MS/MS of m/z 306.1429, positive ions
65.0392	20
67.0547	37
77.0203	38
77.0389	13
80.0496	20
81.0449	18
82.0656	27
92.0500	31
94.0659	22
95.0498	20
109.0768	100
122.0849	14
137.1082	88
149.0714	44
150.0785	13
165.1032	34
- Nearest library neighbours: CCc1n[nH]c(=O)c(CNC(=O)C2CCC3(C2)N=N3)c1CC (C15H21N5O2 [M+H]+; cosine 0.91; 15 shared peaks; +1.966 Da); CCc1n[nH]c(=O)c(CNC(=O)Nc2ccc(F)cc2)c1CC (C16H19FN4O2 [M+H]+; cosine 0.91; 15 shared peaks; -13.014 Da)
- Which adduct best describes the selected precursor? [M+H]+
- Composition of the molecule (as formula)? C13H18F3N3O2
- Structure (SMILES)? [nH]1nc(CC)c(CC)c(CNC(=O)C(C)C(F)(F)F)c1=O
- Instrument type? Bruker timsTOF Pro 2
- Collision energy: 60 eV
- Collision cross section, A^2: 163.4
